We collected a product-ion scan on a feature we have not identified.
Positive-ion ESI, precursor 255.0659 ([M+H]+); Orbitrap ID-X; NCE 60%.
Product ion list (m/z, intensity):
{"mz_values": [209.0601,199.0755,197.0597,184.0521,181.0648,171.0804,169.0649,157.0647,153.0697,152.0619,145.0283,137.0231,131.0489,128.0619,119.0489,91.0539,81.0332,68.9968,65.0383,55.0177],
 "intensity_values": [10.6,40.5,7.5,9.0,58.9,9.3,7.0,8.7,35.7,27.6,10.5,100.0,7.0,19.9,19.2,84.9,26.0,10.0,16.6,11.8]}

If [M+H]+ is correct, the neutral compound is 255.0659 - 1.0073 = 254.0586 Da.
Candidates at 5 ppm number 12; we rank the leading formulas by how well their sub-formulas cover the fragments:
C6H12FN4O4P +2.4 ppm, 100%
C15H10O4 +2.8 ppm, 100%
C13H12F2OS +3.7 ppm, 72%
Result: C15H10O4 (+2.8 ppm, RDBE 11). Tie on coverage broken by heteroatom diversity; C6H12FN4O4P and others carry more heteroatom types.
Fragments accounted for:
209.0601 C14H9O2+, loss of CH2O2
199.0755 C13H11O2+, loss of C2O2
181.0648 C13H9O+, loss of C2H2O3
137.0231 C7H5O3+, loss of C8H6O
119.0489 C8H7O+, loss of C7H4O3
91.0539 C7H7+, loss of C8H4O4; benzyl/tropylium
81.0332 C5H5O+, loss of C10H6O3
65.0383 C5H5+, loss of C10H6O4
55.0177 C3H3O+, loss of C12H8O3
Classify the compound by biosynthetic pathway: Shikimates and Phenylpropanoids; Flavonoids; Aurones
Taxonomic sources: Retama raetam, Glycine max
The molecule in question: Hispidol (C15H10O4), SMILES O=C1C(=Cc2ccc(O)cc2)Oc2cc(O)ccc21.
